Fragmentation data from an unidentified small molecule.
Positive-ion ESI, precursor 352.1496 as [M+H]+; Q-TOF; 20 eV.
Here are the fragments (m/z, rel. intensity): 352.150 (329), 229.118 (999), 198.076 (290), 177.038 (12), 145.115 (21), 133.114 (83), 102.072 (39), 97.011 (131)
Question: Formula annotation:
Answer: C17H22FN3O2S
Question: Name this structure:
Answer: 3-{[(2S,4S)-4-fluoro-1-[(thiophen-2-yl)methyl]pyrrolidin-2-yl]methyl}-1-[(furan-3-yl)methyl]-3-methylurea
Question: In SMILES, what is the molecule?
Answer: c1cocc1CNC(=O)N(C)CC1CC(F)CN1Cc1cccs1
